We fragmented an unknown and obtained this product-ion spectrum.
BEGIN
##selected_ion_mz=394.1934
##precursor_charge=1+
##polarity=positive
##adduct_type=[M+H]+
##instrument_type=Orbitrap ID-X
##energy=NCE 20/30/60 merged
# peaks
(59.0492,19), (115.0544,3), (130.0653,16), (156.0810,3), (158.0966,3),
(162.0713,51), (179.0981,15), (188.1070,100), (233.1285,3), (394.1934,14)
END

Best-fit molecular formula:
C23H24FN3O2
Report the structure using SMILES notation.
COCCn1cc(CC(=O)NCCc2c[nH]c3ccc(F)cc23)c2ccccc21
